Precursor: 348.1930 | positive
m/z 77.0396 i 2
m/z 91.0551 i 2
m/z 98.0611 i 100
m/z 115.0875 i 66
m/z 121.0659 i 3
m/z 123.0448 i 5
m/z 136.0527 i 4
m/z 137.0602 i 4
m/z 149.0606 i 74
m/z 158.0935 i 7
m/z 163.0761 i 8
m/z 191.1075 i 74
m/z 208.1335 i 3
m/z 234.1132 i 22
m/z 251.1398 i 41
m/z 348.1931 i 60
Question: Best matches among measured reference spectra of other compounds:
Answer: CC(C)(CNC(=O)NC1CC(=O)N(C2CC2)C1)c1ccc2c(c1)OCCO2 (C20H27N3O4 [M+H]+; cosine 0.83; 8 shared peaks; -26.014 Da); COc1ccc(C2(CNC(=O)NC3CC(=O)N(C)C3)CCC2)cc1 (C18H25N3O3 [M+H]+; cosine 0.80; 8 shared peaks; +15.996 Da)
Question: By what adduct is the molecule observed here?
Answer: [M+H]+
Question: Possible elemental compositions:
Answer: C18H31ClFNS (+2.2 ppm), C18H25N3O4 (+3.5 ppm), C18H25F4NO (-4.3 ppm); 34 CHNOPSFCl formulas within 10 ppm
Question: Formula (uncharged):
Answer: C18H25N3O4
Question: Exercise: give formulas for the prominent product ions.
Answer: 251.1398 C13H19N2O3+, 234.1132 C13H16NO3+, 191.1075 C12H15O2+, 163.0761 C10H11O2+, 158.0935 C6H12N3O2+, 149.0606 C9H9O2+, 115.0875 C5H11N2O+, 98.0611 C5H8NO+
Question: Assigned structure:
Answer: CN1CC(NC(=O)NCC(C)(C)c2ccc3c(c2)OCCO3)CC1=O
Question: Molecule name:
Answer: 1-[2-(2,3-dihydro-1,4-benzodioxin-6-yl)-2-methylpropyl]-3-[(3S)-1-methyl-5-oxopyrrolidin-3-yl]urea
Question: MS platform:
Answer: Bruker timsTOF Pro 2
Question: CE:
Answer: stepped 20/40/60 eV
Question: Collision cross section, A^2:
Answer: 175.6
